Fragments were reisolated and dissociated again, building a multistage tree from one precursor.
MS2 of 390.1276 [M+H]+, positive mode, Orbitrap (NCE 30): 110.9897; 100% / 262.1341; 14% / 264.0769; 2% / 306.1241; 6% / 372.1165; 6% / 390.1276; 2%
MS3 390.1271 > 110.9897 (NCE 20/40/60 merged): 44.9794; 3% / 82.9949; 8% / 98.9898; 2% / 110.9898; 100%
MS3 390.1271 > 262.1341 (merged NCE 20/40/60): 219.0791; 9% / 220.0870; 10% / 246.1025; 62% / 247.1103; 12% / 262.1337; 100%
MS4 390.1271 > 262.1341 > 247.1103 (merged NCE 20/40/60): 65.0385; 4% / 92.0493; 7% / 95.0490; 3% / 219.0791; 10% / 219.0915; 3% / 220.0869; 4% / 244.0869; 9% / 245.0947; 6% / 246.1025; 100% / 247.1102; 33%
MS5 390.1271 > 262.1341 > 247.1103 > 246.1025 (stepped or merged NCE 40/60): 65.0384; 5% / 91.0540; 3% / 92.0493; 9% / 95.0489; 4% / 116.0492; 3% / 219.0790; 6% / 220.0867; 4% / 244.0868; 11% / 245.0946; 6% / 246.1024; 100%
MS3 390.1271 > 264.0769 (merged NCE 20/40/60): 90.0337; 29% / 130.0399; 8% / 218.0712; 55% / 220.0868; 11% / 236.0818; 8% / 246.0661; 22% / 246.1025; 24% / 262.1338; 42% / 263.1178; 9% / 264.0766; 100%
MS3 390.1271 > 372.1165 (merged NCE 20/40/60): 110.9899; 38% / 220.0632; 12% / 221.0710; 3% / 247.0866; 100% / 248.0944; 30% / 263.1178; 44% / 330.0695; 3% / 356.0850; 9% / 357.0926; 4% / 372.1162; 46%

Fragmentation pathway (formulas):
C22H20N3O2S+ -(C17H17N3O)-> C5H3OS+
C22H20N3O2S+ -(C5H4O2S)-> C17H16N3+ -(CH3)-> C16H13N3+ -(H)-> C16H12N3+
C22H20N3O2S+ -(C7H10S)-> C15H10N3O2+
C22H20N3O2S+ -(H2O)-> C22H18N3OS+
- Assigned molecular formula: C22H19N3O2S
- Compound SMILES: CC(C)c1ccc(NC(=O)c2cccs2)c(-c2nc3ccccc3[nH]c2=O)c1
